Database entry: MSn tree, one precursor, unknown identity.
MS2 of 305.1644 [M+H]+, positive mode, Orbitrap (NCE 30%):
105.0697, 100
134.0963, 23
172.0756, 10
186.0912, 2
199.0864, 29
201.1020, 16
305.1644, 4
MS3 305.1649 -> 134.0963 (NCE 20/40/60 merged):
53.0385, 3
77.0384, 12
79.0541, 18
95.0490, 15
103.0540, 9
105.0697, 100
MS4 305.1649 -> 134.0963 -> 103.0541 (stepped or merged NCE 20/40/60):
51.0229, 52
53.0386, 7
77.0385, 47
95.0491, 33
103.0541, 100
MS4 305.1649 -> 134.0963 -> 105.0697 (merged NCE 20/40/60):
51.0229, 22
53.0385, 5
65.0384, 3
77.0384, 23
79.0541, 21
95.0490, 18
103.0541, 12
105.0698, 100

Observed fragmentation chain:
C20H21N2O+ -(C11H9NO)-> C9H12N+ -(CH5N)-> C8H7+
C20H21N2O+ -(C11H9NO)-> C9H12N+ -(CH3N)-> C8H9+
Formula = C20H20N2O
Smiles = Cc1ccc(CN2CCc3[nH]c4ccccc4c(=O)c3C2)cc1
